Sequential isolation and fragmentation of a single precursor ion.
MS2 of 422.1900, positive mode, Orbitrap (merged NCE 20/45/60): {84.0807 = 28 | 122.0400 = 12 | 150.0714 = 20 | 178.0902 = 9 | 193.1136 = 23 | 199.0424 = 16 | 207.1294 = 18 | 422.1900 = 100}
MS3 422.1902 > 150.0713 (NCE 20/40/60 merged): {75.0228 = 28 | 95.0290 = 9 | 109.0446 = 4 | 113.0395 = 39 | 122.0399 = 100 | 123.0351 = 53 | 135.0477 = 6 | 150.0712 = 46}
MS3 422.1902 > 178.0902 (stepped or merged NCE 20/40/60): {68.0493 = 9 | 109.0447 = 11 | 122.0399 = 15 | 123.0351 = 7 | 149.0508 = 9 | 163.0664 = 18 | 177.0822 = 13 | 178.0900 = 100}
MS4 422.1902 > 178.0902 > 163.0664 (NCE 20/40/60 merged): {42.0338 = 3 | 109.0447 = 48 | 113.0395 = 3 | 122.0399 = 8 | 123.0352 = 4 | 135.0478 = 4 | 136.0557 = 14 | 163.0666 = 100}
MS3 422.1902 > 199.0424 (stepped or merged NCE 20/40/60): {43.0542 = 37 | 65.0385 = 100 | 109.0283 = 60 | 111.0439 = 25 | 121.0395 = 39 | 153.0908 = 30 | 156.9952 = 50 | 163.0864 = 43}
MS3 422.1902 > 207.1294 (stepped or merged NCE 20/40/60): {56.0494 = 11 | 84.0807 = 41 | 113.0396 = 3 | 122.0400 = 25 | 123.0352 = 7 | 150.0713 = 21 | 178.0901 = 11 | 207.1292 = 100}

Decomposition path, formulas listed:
C21H29FN3O3S+ -(C12H20N2O3S)-> C9H9FN+
C21H29FN3O3S+ -(C12H18FN3)-> C9H11O3S+
C21H29FN3O3S+ -(C9H13NO3S)-> C12H16FN2+
1. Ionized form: [M+H]+
2. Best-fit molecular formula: C21H28FN3O3S
3. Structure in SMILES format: CCCOc1ccc(S(=O)(=O)NCCN2CCN(c3ccc(F)cc3)CC2)cc1
